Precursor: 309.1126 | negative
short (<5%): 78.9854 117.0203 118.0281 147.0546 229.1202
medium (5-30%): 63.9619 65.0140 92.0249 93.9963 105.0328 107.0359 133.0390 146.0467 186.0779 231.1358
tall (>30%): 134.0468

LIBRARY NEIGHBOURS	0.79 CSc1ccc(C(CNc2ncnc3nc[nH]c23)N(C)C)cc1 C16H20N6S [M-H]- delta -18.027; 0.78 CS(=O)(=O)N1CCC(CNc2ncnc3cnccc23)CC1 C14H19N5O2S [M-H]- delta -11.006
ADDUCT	[M-H]-
FORMULA	C12H18N6O2S
PRECURSOR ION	C12H17N6O2S-
FRAGMENTS	231.1358 C11H15N6-, 186.0779 C9H8N5-, 146.0467 C6H4N5-, 134.0468 C5H4N5-, 133.0390 C5H3N5-, 118.0281 C5H2N4-, 93.9963 CH4NO2S-, 63.9619 O2S-
SMILES	CS(=O)(=O)N1CCC(CNc2ncnc3[nH]ncc23)CC1
NAME	N-[(1-methanesulfonylpiperidin-4-yl)methyl]-1H-pyrazolo[3,4-d]pyrimidin-4-amine
INSTRUMENT	Orbitrap ID-X
COLLISION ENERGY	NCE 60%
